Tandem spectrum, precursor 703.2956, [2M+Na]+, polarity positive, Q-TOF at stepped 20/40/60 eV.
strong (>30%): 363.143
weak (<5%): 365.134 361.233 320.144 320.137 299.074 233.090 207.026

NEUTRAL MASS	340.1535
FORMULA	C18H20N4O3
RDBE	11
SMILES	NC(=O)NC(CC(=O)NC(C(N)=O)c1ccccc1)c1ccccc1
